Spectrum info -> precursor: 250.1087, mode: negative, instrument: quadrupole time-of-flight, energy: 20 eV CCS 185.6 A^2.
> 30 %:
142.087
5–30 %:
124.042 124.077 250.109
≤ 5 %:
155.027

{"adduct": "[M-H]-", "formula": "C13H17NO4", "precursor_ion": "C13H16NO4-", "smiles": "O=C(O)CC1CCN(C(=O)Cc2ccoc2)CC1", "name": "2-{1-[2-(furan-3-yl)acetyl]piperidin-4-yl}acetic acid"}
